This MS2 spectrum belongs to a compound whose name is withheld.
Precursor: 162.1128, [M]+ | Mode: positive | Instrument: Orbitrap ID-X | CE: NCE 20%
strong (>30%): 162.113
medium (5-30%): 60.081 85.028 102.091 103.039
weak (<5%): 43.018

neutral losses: C3H9N (trimethylamine) to 103.039, C2H4O2 (acetic acid) to 102.091
formula: C7H16NO3+
groups: carboxylic acid; alcohol; quaternary ammonium
smiles: C[N+](C)(C)CC(O)CC(=O)O
name: L-carnitine
